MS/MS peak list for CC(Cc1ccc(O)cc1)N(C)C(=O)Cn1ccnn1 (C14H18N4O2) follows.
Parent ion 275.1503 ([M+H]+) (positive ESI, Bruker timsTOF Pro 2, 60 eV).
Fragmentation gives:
77.0393 24
79.0549 8
91.0549 8
104.0605 2
105.0703 2
107.0496 100
115.0564 3
128.0634 2
131.0498 6
132.0581 3
